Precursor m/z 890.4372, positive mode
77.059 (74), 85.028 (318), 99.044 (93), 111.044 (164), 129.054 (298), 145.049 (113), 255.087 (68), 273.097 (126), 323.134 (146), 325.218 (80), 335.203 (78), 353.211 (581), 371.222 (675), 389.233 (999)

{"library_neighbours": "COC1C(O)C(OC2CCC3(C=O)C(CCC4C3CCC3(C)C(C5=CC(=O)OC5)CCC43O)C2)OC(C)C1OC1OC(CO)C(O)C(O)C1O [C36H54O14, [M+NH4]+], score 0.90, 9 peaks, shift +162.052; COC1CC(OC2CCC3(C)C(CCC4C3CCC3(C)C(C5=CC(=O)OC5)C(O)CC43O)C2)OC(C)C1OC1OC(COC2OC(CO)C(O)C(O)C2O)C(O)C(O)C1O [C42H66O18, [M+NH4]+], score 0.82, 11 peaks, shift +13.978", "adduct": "[M+NH4]+", "formula": "C42H64O19", "precursor_ion": "C42H68NO19+", "smiles": "COC1C(O)C(OC2CCC3(C=O)C(CCC4C3CCC3(C)C(C5=CC(=O)OC5)CCC43O)C2)OC(C)C1OC1OC(COC2OC(CO)C(O)C(O)C2O)C(O)C(O)C1O", "name": "Thevetin A", "main_family": "Apocynaceae", "instrument": "Orbitrap ID-X", "collision_energy": "NCE 20"}
